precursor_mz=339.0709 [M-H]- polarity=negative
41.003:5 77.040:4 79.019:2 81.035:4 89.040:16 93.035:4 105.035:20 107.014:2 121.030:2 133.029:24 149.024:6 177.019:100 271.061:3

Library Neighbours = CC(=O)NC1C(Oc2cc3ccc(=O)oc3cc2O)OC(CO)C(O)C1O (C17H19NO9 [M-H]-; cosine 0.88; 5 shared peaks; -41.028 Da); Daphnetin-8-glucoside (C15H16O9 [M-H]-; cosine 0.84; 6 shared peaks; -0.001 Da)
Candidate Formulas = C12H16N6O2S2 (+1.6 ppm), C10H15F6N2O2P (+1.9 ppm), C8H17Cl2F3N6O (-3.3 ppm), C15H16O9 (-3.7 ppm), C11H21ClN4O2S2 (-3.7 ppm); 53 CHNOPSFCl formulas within 5 ppm
Formula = C15H16O9
Neutral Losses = C6H10O5 (an anhydrohexose) to 177.019
Class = Phenylpropanoids and polyketides / Coumarins and derivatives
Np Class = Shikimates and Phenylpropanoids / Coumarins / Simple coumarins
Smiles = O=c1ccc2cc(O)c(OC3OC(CO)C(O)C(O)C3O)cc2o1
Name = Cichoriin
Main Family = Asteraceae
Instrument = Orbitrap ID-X, MSn scans merged into one pseudo-MS2
Collision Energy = stepped or merged NCE 20/30/40/60
